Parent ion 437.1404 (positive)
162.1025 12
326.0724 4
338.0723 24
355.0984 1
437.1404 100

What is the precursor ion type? [M+H]+. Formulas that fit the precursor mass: C19H25N4O4PS (-0.7 ppm), C20H25ClN4O3S (-1.1 ppm), C14H28F3N4O2PS2 (-2.8 ppm); 128 CHNOPSFCl formulas within 5 ppm. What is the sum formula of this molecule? C20H25ClN4O3S. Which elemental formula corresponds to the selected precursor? C20H26ClN4O3S+. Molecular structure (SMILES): CCn1c(CNC(=O)C2CCC2)nc2c1CN(S(=O)(=O)c1ccc(Cl)cc1)CC2. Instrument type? Orbitrap ID-X. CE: NCE 20%.
